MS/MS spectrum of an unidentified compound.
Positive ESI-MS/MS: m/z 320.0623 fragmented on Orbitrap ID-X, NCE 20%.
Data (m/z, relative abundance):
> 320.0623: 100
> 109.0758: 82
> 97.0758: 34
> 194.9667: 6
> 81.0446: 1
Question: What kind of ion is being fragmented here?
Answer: [M+H]+
Question: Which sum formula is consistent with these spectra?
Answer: C15H14ClN3OS
Question: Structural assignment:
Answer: CCn1cc(CNC(=O)c2sc3ccccc3c2Cl)cn1
